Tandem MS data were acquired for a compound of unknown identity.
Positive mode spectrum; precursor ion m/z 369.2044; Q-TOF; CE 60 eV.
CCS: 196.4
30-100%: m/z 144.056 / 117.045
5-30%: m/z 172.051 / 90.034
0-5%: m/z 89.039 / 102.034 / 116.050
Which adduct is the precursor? [M+H]+
Assign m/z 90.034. C6H4N+
Empirical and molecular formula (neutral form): C19H24N6O2
Substructures: amide, urea, benzene ring, piperazine
Structural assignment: CC(C)CN1CC2CN(C(=O)c3ccc(-c4ncn[nH]4)cc3)CCN2C1=O
